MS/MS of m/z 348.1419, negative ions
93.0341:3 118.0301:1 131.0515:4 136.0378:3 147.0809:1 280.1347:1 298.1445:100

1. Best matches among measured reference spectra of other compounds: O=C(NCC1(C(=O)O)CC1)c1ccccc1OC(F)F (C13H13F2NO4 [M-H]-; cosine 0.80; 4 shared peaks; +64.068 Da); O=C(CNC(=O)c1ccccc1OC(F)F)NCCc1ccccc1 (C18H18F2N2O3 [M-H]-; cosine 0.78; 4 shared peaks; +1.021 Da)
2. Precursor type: [M-H]-
3. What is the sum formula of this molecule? C19H21F2NO3
4. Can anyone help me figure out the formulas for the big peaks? 298.1445 C18H20NO3-; 93.0341 C6H5O-
5. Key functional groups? amide, alcohol, benzene ring
6. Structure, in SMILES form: CC(CO)(CNC(=O)c1ccccc1OC(F)F)Cc1ccccc1
7. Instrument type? Bruker timsTOF Pro 2
8. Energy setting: 20/40/60 eV combined
9. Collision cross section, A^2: 189.4
